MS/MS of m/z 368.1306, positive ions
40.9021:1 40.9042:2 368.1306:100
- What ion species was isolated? [M+H]+
- What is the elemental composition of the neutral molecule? C22H14FN5
- MS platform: Orbitrap ID-X
- Energy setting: 20% (normalized)
